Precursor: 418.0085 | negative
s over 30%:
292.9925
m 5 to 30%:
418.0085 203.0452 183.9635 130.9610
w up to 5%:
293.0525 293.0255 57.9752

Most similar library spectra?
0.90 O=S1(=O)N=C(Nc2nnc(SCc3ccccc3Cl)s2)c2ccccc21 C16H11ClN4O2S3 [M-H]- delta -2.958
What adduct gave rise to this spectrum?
[M-H]-
What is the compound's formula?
C18H14ClN3O3S2
Which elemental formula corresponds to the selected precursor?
C18H13ClN3O3S2-
Structure, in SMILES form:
O=C(Nc1nnc(SCc2ccccc2Cl)s1)C1COc2ccccc2O1
MS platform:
Orbitrap ID-X
Energy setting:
20% (normalized)
